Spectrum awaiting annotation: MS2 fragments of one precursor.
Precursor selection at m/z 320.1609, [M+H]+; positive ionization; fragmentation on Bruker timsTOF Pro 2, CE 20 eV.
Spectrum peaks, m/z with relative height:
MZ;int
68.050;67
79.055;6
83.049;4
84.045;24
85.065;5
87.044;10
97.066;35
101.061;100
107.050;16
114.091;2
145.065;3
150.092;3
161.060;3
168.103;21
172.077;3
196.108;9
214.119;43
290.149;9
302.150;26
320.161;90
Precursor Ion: C16H22N3O4+
Neutral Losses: H2O (water) to 302.150; CH2O (formaldehyde) to 290.149
Formula: C16H21N3O4
Smiles: OCc1ccc(OCc2cn(CC3(O)CCCOC3)nn2)cc1
